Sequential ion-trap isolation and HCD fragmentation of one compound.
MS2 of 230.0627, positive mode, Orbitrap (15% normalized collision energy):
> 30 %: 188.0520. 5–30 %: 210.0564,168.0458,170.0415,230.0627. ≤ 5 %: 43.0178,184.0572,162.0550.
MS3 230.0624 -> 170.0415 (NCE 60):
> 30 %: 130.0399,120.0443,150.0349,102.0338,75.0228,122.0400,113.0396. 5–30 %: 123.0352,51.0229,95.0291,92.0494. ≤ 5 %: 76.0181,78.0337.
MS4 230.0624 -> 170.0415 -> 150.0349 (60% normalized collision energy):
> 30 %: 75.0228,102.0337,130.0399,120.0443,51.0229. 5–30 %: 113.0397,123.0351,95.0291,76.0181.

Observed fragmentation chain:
C10H10F2NO3+ -(C2H4O2)-> C8H6F2NO+ -(FH)-> C8H5FNO+
ADDUCT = [M+H]+
FORMULA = C10H9F2NO3
SMILES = CC(=O)Nc1ccccc1C(F)(F)C(=O)O
NAME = 2-(2-acetamidophenyl)-2,2-difluoroacetic acid
